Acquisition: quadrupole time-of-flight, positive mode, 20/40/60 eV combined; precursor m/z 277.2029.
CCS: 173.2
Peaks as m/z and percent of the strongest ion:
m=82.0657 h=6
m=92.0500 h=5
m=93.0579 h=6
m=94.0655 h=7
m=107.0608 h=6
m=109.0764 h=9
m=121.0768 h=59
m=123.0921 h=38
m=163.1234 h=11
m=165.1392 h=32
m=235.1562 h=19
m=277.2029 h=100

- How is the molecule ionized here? [M+H]+
- Neutral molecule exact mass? 276.1950
- Any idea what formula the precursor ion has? C15H25N4O+
- Key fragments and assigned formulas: 235.1562 C12H19N4O+; 165.1392 C10H17N2+; 163.1234 C10H15N2+; 123.0921 C7H11N2+; 121.0768 C7H9N2+; 109.0764 C6H9N2+; 94.0655 C6H8N+; 93.0579 C6H7N+
- What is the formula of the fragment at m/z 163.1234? C10H15N2+
- What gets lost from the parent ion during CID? C3H6 (propene) to 235.1562
- State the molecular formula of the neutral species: C15H24N4O
- What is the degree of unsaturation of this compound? 6
- Substructure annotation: lactam, tertiary amine, aniline nitrogen, pyridine, piperazine
- Translate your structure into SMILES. N1(Cc2ccc(N(C)C(C)C)nc2)CCNC(=O)C1C
